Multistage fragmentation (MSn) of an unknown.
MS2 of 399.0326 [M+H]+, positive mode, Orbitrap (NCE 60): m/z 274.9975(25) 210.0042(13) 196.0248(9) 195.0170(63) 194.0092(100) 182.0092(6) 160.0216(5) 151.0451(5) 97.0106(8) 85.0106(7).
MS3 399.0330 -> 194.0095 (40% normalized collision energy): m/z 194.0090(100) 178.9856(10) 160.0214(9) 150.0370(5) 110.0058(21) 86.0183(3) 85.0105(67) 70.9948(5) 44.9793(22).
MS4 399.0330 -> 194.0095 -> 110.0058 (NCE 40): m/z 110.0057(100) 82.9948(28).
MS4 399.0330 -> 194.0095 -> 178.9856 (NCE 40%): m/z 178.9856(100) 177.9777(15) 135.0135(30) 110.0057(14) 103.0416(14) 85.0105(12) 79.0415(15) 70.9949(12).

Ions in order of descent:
C16H19N2O2S4+ -(C7H11NO2S2)-> C9H8NS2+ -(C4H4S)-> C5H4NS+
C16H19N2O2S4+ -(C7H11NO2S2)-> C9H8NS2+ -(CH3)-> C8H5NS2+
{"formula": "C16H18N2O2S4", "smiles": "CCc1csc(-c2ccc(S(=O)(=O)NC(CC)c3cccs3)s2)n1", "name": "5-(4-ETHYL-1,3-THIAZOL-2-YL)-N-[1-(THIOPHEN-2-YL)PROPYL]THIOPHENE-2-SULFONAMIDE"}
